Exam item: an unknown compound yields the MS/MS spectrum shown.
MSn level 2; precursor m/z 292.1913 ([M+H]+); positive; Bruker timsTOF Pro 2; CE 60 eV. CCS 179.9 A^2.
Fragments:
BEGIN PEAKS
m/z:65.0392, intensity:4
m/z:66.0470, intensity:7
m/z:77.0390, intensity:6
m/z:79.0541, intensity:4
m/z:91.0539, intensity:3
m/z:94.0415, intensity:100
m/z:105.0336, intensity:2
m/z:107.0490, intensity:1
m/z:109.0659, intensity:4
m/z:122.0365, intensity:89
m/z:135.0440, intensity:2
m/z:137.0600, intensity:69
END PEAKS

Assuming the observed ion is [M+H]+, M is 292.1913 - 1.0073 = 291.1840 Da.
9 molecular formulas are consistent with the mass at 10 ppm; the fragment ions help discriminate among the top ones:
C10H25N7OS -0.4 ppm, 94%
C17H25NO3 +2.0 ppm, 99%
C11H26N5O2P +5.5 ppm, 71%
Formula C17H25NO3 matches the most product ion signal (+2.0 ppm, 6 rings plus double bonds).
Consistent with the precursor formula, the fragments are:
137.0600 C8H9O2+, loss of C9H17NO
122.0365 C7H6O2+, loss of C10H20NO
109.0659 C7H9O+, loss of C10H17NO2
94.0415 C6H6O+, loss of C11H20NO2
77.0390 C6H5+, loss of C11H21NO3; phenyl
66.0470 C5H6+, loss of C12H20NO3
65.0392 C5H5+, loss of C12H21NO3
Fragment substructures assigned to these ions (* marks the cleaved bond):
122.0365 *Oc1cc(*)ccc1OC
109.0659 *c1ccc(OC)c(*)c1
These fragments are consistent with [(1R,5S,6R)-3-[(4-methoxy-3-propoxyphenyl)methyl]-3-azabicyclo[3.1.0]hexan-6-yl]methanol, C17H25NO3 (CCCOc1cc(CN2CC3C(CO)C3C2)ccc1OC).
